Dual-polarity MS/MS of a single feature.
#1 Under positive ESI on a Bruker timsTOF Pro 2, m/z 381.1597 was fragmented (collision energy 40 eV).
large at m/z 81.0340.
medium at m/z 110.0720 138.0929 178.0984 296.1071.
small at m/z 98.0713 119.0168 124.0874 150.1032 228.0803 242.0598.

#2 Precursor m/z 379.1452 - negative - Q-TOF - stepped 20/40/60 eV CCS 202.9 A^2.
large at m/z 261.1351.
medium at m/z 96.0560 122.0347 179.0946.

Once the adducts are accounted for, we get 380.1524 from 381.1597 as [M+H]+; 380.1525 from 379.1452 as [M-H]-.
Question: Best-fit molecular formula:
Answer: C17H24N4O4S
Question: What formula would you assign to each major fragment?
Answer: from the [M-H]- precursor, 261.1351 C13H17N4O2-, 179.0946 C8H11N4O-, 122.0347 C5H4N3O-, 96.0560 C4H6N3-
Question: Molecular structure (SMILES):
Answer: CCN(CC(=O)Nc1cc(C)nn1C1CCS(=O)(=O)C1)Cc1ccoc1
